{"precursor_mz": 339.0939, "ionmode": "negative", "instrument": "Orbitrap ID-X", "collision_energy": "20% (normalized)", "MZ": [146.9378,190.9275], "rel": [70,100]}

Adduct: [M+Cl]-
Formula: C16H20N2O2S
